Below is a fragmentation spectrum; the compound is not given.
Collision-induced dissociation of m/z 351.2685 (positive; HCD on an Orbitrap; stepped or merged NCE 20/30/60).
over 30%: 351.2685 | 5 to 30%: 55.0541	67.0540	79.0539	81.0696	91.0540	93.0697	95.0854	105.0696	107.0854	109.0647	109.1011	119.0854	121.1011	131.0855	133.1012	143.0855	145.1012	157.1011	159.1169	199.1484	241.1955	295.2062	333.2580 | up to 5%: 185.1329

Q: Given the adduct [M+H-H2O]+, what is the neutral mass? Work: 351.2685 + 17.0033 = 368.2718 Da.
Mass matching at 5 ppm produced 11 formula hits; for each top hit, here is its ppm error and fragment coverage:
C16H38FN4O2P +0.4 ppm, 52%
C25H36O2 +0.7 ppm, 100%
C15H34F2N6O2 +1.8 ppm, 42%
C22H37FO3 -2.4 ppm, 75%
C18H33FN6O +4.9 ppm, 85%
Alternative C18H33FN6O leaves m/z 295.2062 unexplained; C25H36O2 annotates it as C21H27O+.
Going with C25H36O2 here - most fragments fit it, +0.7 ppm off, RDBE 8.
So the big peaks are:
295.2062 C21H27O+, loss of C4H8
199.1484 C15H19+, loss of C10H16O
109.1011 C8H13+, loss of C17H22O
109.0647 C7H9O+, loss of C18H26
105.0696 C8H9+, loss of C17H26O
81.0696 C6H9+, loss of C19H26O
67.0540 C5H7+, loss of C20H28O
Proposed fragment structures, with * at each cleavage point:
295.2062 *C=CC(C)C1CCC2(C)CC3C(C)=CC(=O)C3C(C*)=CCC12
109.1011 *C(C)C=CC=C(C)C
109.0647 *CC1C(C)=CC(=O)C1*
81.0696 *C=CC=C(C)C
Answer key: (6a)-21,21-O-dihydroophiobolin G (C25H36O2); SMILES C12C(=O)C=C(C)C1CC1(C)CCC(C(C)C=CC=C(C)C)C1CC=C2CO
What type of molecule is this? Prenol lipids / Sesterterpenoids
